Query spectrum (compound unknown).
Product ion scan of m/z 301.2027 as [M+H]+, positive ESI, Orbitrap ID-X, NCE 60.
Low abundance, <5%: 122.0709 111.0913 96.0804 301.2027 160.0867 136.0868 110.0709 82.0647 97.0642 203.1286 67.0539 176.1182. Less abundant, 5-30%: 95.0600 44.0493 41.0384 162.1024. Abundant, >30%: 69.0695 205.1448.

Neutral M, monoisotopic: 300.1950. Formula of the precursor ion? C17H25N4O+. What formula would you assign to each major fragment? 205.1448 C11H17N4+; 95.0600 C5H7N2+; 69.0695 C5H9+. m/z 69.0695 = C5H9+. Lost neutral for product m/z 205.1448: C6H8O. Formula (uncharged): C17H24N4O. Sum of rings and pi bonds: 8. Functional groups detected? amide; aniline nitrogen; pyrrolidine; pyrimidine. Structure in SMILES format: Cc1cc(N2CC3CN(C(=O)C4CCCC4)CC3C2)ncn1.
